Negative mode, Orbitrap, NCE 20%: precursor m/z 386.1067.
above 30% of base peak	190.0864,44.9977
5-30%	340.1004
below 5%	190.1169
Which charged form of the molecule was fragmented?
[M+HCOO]-
Candidate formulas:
C19H19NO3S (-0.2 ppm), C7H19F4N7S2 (+1.6 ppm), C12H19N7OS2 (-2.2 ppm), C12H25ClN3O2PS (-2.5 ppm), C10H19N3O10 (+4.3 ppm); 33 CHNOPSFCl formulas within 5 ppm
Which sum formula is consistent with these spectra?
C19H19NO3S
Equivalents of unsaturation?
11
Functional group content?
amide; alcohol; benzene ring; furan; thiophene
Which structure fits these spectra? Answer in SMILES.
Cc1ccc(C(=O)NCC(O)c2cc(-c3ccco3)cs2)c(C)c1
